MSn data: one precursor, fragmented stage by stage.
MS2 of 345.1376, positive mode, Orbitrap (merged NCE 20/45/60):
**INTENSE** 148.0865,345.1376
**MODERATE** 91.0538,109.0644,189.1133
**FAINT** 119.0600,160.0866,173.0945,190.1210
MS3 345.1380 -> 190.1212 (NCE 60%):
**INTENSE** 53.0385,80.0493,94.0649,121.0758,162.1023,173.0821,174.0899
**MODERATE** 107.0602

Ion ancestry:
C17H21N4O2S+ -(C7H7O2S)-> C10H14N4+
1. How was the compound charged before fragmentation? [M+H]+
2. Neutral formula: C17H20N4O2S
3. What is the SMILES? Cc1cccc(S(=O)(=O)NCCCc2cnc3cc(C)nn3c2)c1
